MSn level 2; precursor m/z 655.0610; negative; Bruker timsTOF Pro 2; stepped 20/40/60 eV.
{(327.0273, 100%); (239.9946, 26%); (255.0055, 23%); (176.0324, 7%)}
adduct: [2M-H]-
formula: C10H11F3N2O5S
